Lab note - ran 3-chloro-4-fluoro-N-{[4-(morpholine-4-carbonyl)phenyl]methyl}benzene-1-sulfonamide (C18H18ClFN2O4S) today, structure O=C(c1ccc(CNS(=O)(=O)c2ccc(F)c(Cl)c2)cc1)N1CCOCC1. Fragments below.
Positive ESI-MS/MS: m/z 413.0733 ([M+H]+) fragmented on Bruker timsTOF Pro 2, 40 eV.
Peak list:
{104.050, 10} [C7H6N+] {132.045, 100} [C8H6NO+] {326.006, 32} [C14H10ClFNO3S+]
